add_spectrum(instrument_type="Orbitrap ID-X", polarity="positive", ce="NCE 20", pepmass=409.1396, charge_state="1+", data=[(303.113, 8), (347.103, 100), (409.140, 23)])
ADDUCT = [M+H]+
FORMULA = C22H20N2O6
RDBE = 14
GROUPS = lactone, alcohol, benzene ring, pyridine
SMILES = CCC1(O)C(=O)OCc2c1cc1n(c2=O)C(OCCO)c2cc3ccccc3nc2-1
